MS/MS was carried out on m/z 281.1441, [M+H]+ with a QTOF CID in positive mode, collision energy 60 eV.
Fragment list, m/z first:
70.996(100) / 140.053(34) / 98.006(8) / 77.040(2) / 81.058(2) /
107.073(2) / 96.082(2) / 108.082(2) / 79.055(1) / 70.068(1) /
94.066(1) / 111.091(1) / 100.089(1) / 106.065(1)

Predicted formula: C13H20N4OS
Detected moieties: aniline nitrogen, thiazole
SMILES: c1(CC(C)C)nnc(NCc2csc(C(C)C)n2)o1
Name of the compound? 5-(2-methylpropyl)-N-{[2-(propan-2-yl)-1,3-thiazol-4-yl]methyl}-1,3,4-oxadiazol-2-amine
